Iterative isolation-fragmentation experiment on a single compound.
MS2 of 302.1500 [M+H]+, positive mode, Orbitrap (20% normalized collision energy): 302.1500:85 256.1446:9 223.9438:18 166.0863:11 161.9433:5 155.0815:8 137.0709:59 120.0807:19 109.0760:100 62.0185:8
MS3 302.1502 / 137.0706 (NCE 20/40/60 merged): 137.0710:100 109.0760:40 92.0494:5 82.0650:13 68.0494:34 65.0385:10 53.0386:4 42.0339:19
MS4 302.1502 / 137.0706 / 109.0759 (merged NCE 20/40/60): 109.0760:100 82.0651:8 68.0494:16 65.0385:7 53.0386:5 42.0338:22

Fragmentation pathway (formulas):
C16H20N3O3+, minus C9H11NO2 gives C7H9N2O+, minus CO gives C6H9N2+
1. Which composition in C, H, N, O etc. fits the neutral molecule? C16H19N3O3
2. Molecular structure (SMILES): Cc1n[nH]c(C)c1CC(=O)NC(Cc1ccccc1)C(=O)O
